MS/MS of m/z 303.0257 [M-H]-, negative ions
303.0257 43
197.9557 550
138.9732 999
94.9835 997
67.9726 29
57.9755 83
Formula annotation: C14H12N2O2S2
Precursor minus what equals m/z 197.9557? C8H9
What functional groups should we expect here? thioether, benzene ring, pyridine, thiazole
Please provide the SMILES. c12sc(SCc3ccc(C)cc3)nc1[nH]c(O)cc2=O
Instrument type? Orbitrap ID-X, MSn scans merged into one pseudo-MS2
Energy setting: NCE 20/30/40/60 merged
